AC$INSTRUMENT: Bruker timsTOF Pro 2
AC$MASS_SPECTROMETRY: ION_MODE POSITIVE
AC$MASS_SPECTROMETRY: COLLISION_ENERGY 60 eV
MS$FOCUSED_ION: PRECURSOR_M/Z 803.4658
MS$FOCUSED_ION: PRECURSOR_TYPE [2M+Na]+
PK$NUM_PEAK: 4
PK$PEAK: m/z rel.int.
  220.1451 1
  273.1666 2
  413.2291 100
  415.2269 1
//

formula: C19H30N6O3
smiles: CC(C)n1ccc(C(=O)N(C)CC2CCCN2C(=O)CN2CCCNC2=O)n1
